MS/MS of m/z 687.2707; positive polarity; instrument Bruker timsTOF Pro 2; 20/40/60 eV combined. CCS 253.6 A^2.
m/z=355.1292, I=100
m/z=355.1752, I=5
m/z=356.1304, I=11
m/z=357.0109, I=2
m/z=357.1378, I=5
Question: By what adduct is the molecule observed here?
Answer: [2M+Na]+
Question: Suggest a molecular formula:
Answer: C17H21ClN4O
Question: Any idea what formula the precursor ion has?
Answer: C34H42Cl2N8NaO2+
